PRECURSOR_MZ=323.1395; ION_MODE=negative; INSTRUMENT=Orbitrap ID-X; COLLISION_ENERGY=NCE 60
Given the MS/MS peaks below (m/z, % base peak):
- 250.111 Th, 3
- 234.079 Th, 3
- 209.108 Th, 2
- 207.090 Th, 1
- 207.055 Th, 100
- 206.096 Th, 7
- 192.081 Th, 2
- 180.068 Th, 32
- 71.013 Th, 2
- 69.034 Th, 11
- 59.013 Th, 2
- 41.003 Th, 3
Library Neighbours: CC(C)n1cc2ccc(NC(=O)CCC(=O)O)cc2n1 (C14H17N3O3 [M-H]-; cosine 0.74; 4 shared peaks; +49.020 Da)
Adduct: [M-H]-
Formula: C19H20N2O3
Fragments: 207.055 C13H7N2O-, 69.034 C4H5O-, 41.003 C2HO-
Diagnostic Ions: 59.013 = acetate or sugar cross-ring ion
Smiles: CCn1c2ccccc2c2cc(NC(=O)CCCC(=O)O)ccc21
Name: 5-[(9-ethyl-9H-carbazol-3-yl)amino]-5-oxopentanoic acid
